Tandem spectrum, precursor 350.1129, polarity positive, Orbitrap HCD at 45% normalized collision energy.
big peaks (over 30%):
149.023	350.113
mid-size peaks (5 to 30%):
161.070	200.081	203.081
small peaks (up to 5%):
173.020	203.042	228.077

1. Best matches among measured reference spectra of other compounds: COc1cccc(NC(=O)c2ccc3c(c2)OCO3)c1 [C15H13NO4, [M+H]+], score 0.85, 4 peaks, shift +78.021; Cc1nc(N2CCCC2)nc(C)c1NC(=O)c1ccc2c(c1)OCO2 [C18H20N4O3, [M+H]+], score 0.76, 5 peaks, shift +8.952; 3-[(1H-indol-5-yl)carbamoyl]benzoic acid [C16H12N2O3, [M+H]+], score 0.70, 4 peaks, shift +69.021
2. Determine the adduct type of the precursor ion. [M+H]+
3. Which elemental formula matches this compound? C19H15N3O4
4. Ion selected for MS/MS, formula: C19H16N3O4+
5. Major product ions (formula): 200.081 C11H10N3O+; 149.023 C8H5O3+
6. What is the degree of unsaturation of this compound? 14
7. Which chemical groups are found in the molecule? amide, benzene ring
8. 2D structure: Cn1nc(-c2ccc(NC(=O)c3ccc4c(c3)OCO4)cc2)ccc1=O
